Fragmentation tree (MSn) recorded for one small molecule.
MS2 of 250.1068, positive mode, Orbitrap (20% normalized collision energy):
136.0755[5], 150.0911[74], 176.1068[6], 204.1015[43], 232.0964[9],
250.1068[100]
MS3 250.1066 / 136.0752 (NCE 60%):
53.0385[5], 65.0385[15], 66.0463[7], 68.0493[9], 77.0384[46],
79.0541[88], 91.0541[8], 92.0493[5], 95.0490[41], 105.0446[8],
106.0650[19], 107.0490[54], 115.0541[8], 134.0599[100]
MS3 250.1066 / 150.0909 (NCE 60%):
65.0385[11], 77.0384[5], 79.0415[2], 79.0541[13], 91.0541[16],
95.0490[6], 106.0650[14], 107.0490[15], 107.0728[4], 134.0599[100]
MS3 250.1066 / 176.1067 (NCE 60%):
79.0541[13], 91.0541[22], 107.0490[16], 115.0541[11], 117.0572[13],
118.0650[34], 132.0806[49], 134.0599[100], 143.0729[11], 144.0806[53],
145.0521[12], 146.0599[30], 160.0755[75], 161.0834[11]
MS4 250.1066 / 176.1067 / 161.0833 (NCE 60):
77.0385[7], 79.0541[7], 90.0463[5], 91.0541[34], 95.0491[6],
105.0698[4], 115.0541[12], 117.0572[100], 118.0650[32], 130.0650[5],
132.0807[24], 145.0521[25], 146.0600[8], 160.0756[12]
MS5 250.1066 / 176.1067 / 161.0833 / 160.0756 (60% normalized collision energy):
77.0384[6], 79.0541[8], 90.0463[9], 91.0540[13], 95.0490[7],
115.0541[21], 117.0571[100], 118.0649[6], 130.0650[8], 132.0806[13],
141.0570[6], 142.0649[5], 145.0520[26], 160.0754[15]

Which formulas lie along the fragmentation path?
C13H16NO4+, minus C5H6O3 gives C8H10NO+
C13H16NO4+, minus C4H4O3 gives C9H12NO+
C13H16NO4+, minus C2H2O3 gives C11H14NO+, minus CH3 gives C10H11NO+, minus H gives C10H10NO+
1. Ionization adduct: [M+H]+
2. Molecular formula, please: C13H15NO4
3. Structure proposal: COc1ccc(C)cc1N1CC(C(=O)O)CC1=O
